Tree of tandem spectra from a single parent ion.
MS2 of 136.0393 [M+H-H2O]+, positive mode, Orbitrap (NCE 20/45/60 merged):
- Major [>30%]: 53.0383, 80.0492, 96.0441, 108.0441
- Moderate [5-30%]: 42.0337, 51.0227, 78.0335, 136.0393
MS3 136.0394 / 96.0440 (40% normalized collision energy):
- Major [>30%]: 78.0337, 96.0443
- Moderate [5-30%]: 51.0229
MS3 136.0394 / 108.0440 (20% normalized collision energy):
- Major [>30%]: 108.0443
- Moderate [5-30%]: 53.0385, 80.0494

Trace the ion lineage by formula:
C7H6NO2+, minus C2O gives C5H6NO+
C7H6NO2+, minus CO gives C6H6NO+
formula	C7H7NO3
smiles	Cn1cccc(C(=O)O)c1=O
name	1-methyl-2-oxo-1,2-dihydropyridine-3-carboxylic acid
